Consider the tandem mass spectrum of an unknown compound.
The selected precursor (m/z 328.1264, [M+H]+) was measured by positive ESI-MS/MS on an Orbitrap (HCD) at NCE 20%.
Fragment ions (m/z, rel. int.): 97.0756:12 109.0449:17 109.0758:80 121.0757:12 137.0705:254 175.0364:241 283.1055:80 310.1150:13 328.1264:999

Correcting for [M+H]+, the parent compound comes out at 328.1264 - 1.0073 = 327.1191 Da.
formula_candidates=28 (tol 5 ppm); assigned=C15H16F3N3O2; error=-1.0 ppm; rdbe=8
Fragment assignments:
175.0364 C8H6F3O+, loss of C7H11N3O
137.0705 C7H9N2O+, loss of C8H8F3NO
109.0758 C6H9N2+, loss of C9H8F3NO2
Each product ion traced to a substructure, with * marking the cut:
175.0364 *Cc1ccccc1OC(F)(F)F
137.0705 *C(=O)Cn1nc(C)cc1C
109.0758 *Cn1nc(C)cc1C
Taken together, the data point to Cc1cc(C)n(CC(=O)NCc2ccccc2OC(F)(F)F)n1 (C15H16F3N3O2).
